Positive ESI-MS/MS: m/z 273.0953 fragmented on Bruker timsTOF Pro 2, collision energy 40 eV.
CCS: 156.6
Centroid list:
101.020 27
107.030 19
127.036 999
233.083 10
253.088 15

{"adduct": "[M+H]+", "neutral_mass": "272.0874", "formula": "C14H10F2N4", "smiles": "Fc1ccc(CNc2ccc3nccnc3n2)c(F)c1"}
